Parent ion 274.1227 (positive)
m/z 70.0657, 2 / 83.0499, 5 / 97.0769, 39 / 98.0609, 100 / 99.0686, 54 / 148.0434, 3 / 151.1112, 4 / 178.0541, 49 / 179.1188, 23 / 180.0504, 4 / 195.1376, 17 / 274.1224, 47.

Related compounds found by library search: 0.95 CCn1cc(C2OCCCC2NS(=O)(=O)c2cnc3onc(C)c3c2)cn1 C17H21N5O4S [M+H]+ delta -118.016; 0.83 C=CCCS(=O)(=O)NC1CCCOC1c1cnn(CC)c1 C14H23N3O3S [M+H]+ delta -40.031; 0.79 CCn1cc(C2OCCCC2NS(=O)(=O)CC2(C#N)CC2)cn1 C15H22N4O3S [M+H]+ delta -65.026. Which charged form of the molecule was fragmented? [M+H]+. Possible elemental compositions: C11H19N3O3S (+2.6 ppm), C14H15F4N (+5.0 ppm), C10H22Cl2FN3 (-7.5 ppm), C13H17F2NO3 (-8.2 ppm); 24 CHNOPSFCl formulas within 10 ppm. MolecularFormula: C11H19N3O3S. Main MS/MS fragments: 195.1376 C10H17N3O+; 179.1188 C10H15N2O+; 178.0541 C6H12NO3S+; 99.0686 C5H9NO+; 98.0609 C5H8NO+; 97.0769 C5H9N2+; 83.0499 C5H7O+. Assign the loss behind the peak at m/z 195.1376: CH3O2S. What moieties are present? sulfonamide, pyrazole. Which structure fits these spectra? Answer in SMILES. C1CCOC(c2cnn(CC)c2)C1NS(C)(=O)=O. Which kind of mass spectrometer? Bruker timsTOF Pro 2. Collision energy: 20 eV. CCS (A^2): 156.4.
